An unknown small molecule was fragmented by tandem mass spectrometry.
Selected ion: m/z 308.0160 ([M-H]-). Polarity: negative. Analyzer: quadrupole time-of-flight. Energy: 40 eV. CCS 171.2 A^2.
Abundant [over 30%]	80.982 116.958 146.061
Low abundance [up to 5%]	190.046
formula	C14H12ClNO3S
smiles	Cc1cc(NC(=O)c2ccc(Cl)s2)cc(C(=O)O)c1C
